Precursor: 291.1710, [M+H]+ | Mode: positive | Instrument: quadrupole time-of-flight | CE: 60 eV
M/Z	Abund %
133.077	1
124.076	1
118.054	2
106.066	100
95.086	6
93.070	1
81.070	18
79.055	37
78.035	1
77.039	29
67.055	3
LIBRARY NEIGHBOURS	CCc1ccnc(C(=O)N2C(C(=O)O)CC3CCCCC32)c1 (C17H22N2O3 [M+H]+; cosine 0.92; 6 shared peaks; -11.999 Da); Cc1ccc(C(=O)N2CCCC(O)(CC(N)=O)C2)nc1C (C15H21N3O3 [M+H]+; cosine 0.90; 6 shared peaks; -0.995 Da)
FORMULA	C16H22N2O3
FRAGMENTS	106.066 C7H8N+; 79.055 C6H7+; 77.039 C6H5+
SMILES	CCc1ccnc(C(=O)NC2(CC(=O)O)CCCCC2)c1
